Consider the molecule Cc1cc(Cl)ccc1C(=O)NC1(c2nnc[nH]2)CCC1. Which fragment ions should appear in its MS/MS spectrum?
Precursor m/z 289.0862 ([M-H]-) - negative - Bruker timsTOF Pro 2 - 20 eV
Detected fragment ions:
120.0569 (248, C6H6N3-), 168.0223 (92, C8H7ClNO-), 192.0222 (56, C10H7ClNO-), 261.0548 (999, C12H10ClN4O-), 289.0861 (652, C14H14ClN4O-)
CCS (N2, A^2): 170.3
